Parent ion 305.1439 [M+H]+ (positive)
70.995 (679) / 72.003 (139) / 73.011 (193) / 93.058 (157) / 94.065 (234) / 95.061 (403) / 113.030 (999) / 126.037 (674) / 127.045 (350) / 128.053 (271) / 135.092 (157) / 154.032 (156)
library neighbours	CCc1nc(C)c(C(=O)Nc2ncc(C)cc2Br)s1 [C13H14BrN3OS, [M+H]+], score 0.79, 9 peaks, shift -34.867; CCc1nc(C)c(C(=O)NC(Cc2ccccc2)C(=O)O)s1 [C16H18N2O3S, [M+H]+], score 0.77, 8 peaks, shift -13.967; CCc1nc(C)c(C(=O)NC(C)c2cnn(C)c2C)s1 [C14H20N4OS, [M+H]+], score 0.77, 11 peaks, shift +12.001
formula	C15H20N4OS
groups	amide; pyrrolidine; pyrazole; thiazole
smiles	c1(C(=O)N2CCCC2c2cnn(C)c2)sc(CC)nc1C
instrument	Bruker timsTOF Pro 2
collision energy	60 eV
ccs	169.9
